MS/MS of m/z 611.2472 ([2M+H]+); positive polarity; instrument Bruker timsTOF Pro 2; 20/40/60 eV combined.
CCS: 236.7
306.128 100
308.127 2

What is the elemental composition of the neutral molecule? C15H19N3O2S. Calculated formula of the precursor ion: C30H39N6O4S2+.
